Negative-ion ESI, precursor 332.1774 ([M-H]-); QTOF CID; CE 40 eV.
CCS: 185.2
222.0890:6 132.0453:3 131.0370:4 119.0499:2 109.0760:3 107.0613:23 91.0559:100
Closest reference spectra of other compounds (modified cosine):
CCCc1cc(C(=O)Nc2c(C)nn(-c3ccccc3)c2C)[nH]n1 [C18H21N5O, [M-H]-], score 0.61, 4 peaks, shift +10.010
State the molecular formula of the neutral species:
C21H23N3O
Determine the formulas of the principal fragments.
131.0370 C8H5NO-; 109.0760 C6H9N2-; 107.0613 C6H7N2-; 91.0559 C7H7-
Groups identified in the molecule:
nitrile, urea, benzene ring, piperidine
Structure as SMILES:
N#CC1CCN(C(=O)NC(Cc2ccccc2)c2ccccc2)CC1
Library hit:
4-cyano-N-(1,2-diphenylethyl)piperidine-1-carboxamide
